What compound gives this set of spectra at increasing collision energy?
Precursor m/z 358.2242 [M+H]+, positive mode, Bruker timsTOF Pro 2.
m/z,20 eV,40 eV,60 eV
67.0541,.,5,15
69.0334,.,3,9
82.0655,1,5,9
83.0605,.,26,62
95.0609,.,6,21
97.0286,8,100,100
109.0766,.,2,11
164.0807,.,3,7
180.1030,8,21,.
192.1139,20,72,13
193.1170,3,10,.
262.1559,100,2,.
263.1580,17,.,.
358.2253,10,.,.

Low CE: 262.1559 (C14H20N3O2+) most intense. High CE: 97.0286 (C5H5O2+) most intense.
Fragments: 262.1559 C14H20N3O2+; 192.1139 C10H14N3O+; 180.1030 C10H14NO2+; 109.0766 C6H9N2+; 97.0286 C5H5O2+; 95.0609 C5H7N2+; 83.0605 C4H7N2+; 67.0541 C5H7+
Formula: C19H27N5O2
Smiles: Cc1ccn(C2CCN(C(=O)C3CCOC3c3cnn(C)c3C)CC2)n1
